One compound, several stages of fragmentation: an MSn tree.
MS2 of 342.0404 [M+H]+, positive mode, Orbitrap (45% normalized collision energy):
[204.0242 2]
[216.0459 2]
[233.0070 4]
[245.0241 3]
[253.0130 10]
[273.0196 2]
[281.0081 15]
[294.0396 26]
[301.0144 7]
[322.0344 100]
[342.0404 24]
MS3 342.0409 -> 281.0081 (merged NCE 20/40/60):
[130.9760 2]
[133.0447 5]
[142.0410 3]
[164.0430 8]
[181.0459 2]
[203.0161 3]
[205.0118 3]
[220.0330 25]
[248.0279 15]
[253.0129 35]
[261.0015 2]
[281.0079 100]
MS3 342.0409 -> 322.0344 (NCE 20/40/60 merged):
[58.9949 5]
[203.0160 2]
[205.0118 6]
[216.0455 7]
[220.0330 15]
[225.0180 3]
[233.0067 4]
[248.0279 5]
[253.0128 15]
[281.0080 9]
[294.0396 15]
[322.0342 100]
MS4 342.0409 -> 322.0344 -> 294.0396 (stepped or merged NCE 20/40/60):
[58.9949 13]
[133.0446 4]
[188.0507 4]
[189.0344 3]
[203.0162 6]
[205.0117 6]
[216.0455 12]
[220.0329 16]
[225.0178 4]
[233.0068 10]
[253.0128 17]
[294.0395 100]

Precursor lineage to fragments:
C15H11F3NO3S+ -(C2H4FN)-> C13H7F2O3S+
C15H11F3NO3S+ -(FH)-> C15H10F2NO3S+ -(CO)-> C14H10F2NO2S+
1. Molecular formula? C15H10F3NO3S
2. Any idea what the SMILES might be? c1(-c2csc(C)n2)c(C(F)(F)F)oc2cc(O)cc(C)c2c1=O
